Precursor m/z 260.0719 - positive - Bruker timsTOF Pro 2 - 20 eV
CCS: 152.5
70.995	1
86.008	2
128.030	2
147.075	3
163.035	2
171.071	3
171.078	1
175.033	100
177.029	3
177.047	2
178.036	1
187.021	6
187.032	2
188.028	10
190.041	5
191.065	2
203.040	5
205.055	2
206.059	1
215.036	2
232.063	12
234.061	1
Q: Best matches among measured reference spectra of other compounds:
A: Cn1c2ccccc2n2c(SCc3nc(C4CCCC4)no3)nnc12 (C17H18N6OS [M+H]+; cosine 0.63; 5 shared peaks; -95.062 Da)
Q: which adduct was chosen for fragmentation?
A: [M+H]+
Q: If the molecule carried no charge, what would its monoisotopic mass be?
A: 259.0640
Q: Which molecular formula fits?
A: C10H9N7S
Q: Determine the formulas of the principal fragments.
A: 188.028 C9H6N3S+, 175.033 C9H7N2S+
Q: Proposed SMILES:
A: c1ccc(-c2nc(CNc3nnn[nH]3)cs2)nc1
